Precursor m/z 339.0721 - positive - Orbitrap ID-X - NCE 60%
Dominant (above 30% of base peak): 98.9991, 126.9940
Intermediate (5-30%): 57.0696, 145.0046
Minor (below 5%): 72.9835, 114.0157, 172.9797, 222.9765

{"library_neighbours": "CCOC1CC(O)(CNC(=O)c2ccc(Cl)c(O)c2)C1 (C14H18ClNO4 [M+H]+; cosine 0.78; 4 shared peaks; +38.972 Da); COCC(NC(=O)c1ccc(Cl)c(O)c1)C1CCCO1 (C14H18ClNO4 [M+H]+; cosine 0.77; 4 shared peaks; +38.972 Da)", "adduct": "[M+H]+", "formula": "C13H14ClF3N2O3", "fragments": "57.0696 C4H9+", "diagnostic_ions": "57.0696 = butyl cation", "rdbe": "6", "smiles": "CCC(C)NC(=O)NC1(C(F)(F)F)Oc2ccc(Cl)cc2O1"}
